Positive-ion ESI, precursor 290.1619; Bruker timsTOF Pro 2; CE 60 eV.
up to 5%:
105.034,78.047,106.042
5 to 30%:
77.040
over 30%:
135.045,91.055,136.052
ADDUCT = [M+H]+
FORMULA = C14H19N5O2
GROUPS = methoxy, aniline nitrogen, benzene ring
SMILES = COc1cccc(Cn2nnnc2N(C)C2CC2)c1OC
